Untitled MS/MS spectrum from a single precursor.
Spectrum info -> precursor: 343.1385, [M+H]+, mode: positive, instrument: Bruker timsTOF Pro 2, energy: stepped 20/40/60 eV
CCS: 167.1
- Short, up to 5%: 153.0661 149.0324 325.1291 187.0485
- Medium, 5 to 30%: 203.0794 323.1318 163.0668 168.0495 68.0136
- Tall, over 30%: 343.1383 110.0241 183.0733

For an [M+H]+ ion, the uncharged species has mass 343.1385 - 1.0073 = 342.1312 Da.
Accurate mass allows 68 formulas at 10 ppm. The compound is C15H17F3N4O2 (+2.5 ppm, 8 rings plus double bonds).
Here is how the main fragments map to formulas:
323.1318 C15H17F2N4O2+, loss of hydrogen fluoride (FH)
203.0794 C9H10F3N2+, loss of C6H8N2O2
183.0733 C9H9F2N2+, loss of C6H9FN2O2
163.0668 C9H8FN2+, loss of C6H10F2N2O2
110.0241 C5H4NO2+, loss of C10H14F3N3
Cleavage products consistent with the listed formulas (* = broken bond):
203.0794 *CC1CCc2nc(C(F)(F)F)cn2C1
110.0241 *C(=O)c1ncoc1C
The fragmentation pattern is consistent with Cc1ocnc1C(=O)N(C)CC1CCc2nc(C(F)(F)F)cn2C1, formula C15H17F3N4O2.
